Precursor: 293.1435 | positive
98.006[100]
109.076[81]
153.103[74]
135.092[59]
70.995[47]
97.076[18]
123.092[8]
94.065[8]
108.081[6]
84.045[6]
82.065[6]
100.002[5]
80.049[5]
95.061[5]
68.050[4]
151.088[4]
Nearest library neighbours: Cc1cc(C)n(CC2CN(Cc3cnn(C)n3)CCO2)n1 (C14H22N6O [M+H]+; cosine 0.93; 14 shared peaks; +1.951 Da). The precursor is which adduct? [M+H]+. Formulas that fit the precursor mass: C8H19F3N4O4 (+1.3 ppm), C14H20N4OS (+1.5 ppm), C12H25N2O2PS (-4.1 ppm); 23 CHNOPSFCl formulas within 10 ppm. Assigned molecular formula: C14H20N4OS. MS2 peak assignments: 153.103 C8H13N2O+, 135.092 C8H11N2+, 123.092 C7H11N2+, 109.076 C6H9N2+, 108.081 C7H10N+, 98.006 C4H4NS+, 97.076 C5H9N2+, 94.065 C6H8N+. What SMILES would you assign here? Cc1cc(C)n(CC2CN(Cc3cscn3)CCO2)n1. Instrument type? Bruker timsTOF Pro 2. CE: 60 eV. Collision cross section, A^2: 160.6.
